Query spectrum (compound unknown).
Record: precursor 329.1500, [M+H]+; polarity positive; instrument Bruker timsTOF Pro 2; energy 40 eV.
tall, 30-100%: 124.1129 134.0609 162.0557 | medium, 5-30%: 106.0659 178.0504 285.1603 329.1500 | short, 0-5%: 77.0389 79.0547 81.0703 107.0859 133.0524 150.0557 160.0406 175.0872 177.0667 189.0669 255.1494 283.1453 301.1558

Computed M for [M+H]+: 329.1500 - 1.0073 = 328.1427
The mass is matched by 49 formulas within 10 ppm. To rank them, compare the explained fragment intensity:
C11H20N8O2S -0.8 ppm, 100%
C18H20N2O4 +1.3 ppm, 100%
C12H21N6O3P +4.4 ppm, 100%
Parsimony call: C18H20N2O4 (+1.3 ppm, RDBE 10) beats C11H20N8O2S, which covers the fragments equally but needs more heteroatom kinds.
Fragments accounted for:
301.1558 C17H21N2O3+, loss of carbon monoxide (CO)
285.1603 C17H21N2O2+, loss of carbon dioxide (CO2)
162.0557 C9H8NO2+, loss of C9H13NO2
134.0609 C8H8NO+, loss of C10H13NO3
124.1129 C8H14N+, loss of C10H7NO4
106.0659 C7H8N+, loss of C11H13NO4
81.0703 C6H9+, loss of C12H12N2O4
Conclusion: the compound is Cc1ccc2oc(C(=O)N3C(C(=O)O)CC4CCCCC43)cc2n1, formula C18H20N2O4.
Isomers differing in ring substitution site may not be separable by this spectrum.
